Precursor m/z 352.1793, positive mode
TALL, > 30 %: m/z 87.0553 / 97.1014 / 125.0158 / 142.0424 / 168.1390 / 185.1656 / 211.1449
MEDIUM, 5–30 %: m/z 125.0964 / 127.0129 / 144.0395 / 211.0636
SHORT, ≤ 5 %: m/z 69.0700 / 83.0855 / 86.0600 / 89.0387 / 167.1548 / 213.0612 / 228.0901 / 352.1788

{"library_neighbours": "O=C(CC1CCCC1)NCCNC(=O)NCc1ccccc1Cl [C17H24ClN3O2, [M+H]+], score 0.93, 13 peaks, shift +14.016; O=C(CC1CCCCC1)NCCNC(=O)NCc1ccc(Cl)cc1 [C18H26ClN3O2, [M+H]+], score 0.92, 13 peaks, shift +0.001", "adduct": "[M+H]+", "formula": "C18H26ClN3O2", "fragments": "168.1390 C10H18NO+; 125.0158 C7H6Cl+; 87.0553 C3H7N2O+", "rdbe": "7", "smiles": "O=C(CC1CCCCC1)NCCNC(=O)NCc1ccccc1Cl", "name": "N-[2-({[(2-chlorophenyl)methyl]carbamoyl}amino)ethyl]-2-cyclohexylacetamide", "instrument": "Bruker timsTOF Pro 2", "collision_energy": "20/40/60 eV combined", "ccs": "191.9"}
